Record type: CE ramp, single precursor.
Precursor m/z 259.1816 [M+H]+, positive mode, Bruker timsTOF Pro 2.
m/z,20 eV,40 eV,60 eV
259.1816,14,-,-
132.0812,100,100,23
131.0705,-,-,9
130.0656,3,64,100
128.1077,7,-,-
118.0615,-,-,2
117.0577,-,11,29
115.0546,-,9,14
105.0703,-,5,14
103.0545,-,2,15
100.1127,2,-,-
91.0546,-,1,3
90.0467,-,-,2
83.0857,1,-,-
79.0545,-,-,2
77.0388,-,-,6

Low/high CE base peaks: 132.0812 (C9H10N+) / 130.0656 (C9H8N+).
FRAGMENTS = 132.0812 C9H10N+, 130.0656 C9H8N+, 117.0577 C8H7N+, 115.0546 C9H7+, 105.0703 C8H9+, 103.0545 C8H7+
FORMULA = C16H22N2O
SMILES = CC(CC1CC1)NC(=O)C1Cc2ccccc2CN1
